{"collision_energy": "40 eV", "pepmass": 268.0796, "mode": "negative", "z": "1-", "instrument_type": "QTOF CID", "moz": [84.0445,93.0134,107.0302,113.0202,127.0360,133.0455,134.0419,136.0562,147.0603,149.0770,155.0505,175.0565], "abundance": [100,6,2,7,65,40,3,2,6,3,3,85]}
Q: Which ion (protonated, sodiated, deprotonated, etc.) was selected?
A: [M-H]-
Q: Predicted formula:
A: C13H13F2NO3
Q: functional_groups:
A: carboxylic acid, amide, benzene ring, aryl fluoride
Q: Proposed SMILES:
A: O=C(O)C1(C(=O)NCCc2c(F)cccc2F)CC1
